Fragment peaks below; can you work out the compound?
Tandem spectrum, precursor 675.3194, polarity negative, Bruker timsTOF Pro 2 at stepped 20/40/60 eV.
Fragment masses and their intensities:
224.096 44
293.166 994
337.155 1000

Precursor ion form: [2M-H]-
Main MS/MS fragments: 337.155 C20H21N2O3-; 293.166 C19H21N2O-
Assign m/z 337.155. C20H21N2O3-
MolecularFormula: C20H22N2O3
Sum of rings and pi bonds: 11
Elucidated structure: Cc1nc(C(=O)N(Cc2ccccc2)C(C)C2CC2)ccc1C(=O)O
